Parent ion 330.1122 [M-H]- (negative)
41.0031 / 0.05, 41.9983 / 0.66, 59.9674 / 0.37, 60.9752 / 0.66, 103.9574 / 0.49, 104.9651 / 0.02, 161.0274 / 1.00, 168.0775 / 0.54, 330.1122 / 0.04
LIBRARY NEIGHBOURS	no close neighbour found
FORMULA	C13H21N3O5S
GROUPS	amide, sulfone, piperidine
SMILES	CC(C)(C)S(=O)(=O)CC(=O)N1CCCC(c2n[nH]c(=O)o2)C1
INSTRUMENT	Orbitrap ID-X, MSn scans merged into one pseudo-MS2
COLLISION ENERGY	merged NCE 20/30/40/60
